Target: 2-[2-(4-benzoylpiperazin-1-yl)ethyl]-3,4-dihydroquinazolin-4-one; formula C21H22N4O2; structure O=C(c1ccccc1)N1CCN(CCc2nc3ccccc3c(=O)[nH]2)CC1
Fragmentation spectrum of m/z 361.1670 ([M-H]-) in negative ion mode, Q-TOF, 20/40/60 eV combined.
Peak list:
Strong (30-100%): m/z 361.1664 [C21H21N4O2-] 171.0563 [C10H7N2O-] 315.1343
Medium (5-30%): m/z 217.0979 160.0773 [C10H10NO-]
Weak (0-5%): m/z 159.0570 [C9H7N2O-] 189.1027 [C11H13N2O-] 158.0488 [C9H6N2O-]
